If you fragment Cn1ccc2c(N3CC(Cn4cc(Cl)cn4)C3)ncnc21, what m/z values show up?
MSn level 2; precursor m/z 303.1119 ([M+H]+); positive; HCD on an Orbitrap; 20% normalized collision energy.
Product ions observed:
S, above 30% of base peak: [303.1122 [C14H16ClN6+]]
M, 5-30%: [201.1133 [C11H13N4+]]
W, below 5%: [155.0368 [C7H8ClN2+]]
